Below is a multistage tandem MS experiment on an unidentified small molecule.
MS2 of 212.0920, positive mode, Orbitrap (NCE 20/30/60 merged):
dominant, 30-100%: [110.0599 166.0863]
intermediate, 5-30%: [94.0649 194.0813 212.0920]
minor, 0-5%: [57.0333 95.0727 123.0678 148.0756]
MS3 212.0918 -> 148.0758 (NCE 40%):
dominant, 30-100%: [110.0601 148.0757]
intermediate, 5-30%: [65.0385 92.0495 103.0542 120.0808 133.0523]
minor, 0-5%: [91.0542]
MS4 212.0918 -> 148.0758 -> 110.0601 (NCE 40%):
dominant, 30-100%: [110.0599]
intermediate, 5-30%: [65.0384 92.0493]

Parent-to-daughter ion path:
C10H14NO4+ -(CH4O3)-> C9H10NO+ -(C3H2)-> C6H8NO+
{"adduct": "[M+H]+", "formula": "C10H13NO4", "smiles": "Cc1ccn(CC(C)(O)C(=O)O)c(=O)c1"}
